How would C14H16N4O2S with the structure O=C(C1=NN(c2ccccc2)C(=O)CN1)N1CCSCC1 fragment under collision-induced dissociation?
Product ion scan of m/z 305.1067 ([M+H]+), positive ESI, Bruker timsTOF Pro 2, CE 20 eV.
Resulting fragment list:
BIG PEAKS [over 30%]: [130.0327 [C5H8NOS+]	305.1075 [C14H17N4O2S+]]
MID-SIZE PEAKS [5 to 30%]: [184.0544 [C7H10N3OS+]	186.0701 [C7H12N3OS+]	202.0616 [C10H8N3O2+]	248.0857 [C12H14N3OS+]]
SMALL PEAKS [up to 5%]: [245.1045 [C12H13N4O2+]	276.0805 [C13H14N3O2S+]]
Ion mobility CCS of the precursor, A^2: 172.4
